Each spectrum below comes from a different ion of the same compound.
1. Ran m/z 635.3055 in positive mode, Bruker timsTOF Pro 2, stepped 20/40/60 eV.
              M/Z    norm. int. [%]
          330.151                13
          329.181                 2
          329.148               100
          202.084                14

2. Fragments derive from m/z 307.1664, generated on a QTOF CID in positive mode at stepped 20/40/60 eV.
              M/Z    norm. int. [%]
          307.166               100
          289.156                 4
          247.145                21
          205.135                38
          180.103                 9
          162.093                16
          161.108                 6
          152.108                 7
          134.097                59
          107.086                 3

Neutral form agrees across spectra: 306.1581 from 635.3055 as [2M+Na]+; 306.1591 from 307.1664 as [M+H]+.
Q: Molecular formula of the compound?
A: C16H22N2O4
Q: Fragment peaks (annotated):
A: from the [M+H]+ precursor, 247.145 C14H19N2O2+, 205.135 C12H17N2O+, 162.093 C10H12NO+, 161.108 C10H13N2+, 134.097 C9H12N+
Q: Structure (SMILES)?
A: CC(C)(C)c1ccc(C(=O)N2CCOCC2CC(=O)O)nc1
